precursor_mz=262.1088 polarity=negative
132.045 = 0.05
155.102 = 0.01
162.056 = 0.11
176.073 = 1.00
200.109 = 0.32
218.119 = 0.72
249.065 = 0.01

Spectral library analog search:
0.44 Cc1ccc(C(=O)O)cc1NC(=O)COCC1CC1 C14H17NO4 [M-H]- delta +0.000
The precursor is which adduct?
[M-H]-
Which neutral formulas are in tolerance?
C14H17NO4 (+1.2 ppm), C8H18N5O3P (+5.1 ppm), C9H17F4NO3 (+6.2 ppm), C15H18FNS (+6.4 ppm), C12H14FN5O (-8.2 ppm); 14 CHNOPSFCl formulas within 10 ppm
What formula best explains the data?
C14H17NO4
Main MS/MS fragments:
218.119 C13H16NO2-, 200.109 C13H14NO-, 176.073 C10H10NO2-, 162.056 C9H8NO2-, 132.045 C8H6NO-
Connectivity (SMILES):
CC1CCC(C(=O)NC(C(=O)O)c2ccccc2)O1
Which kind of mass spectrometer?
Bruker timsTOF Pro 2
CE:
20 eV
Collision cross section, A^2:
251.2
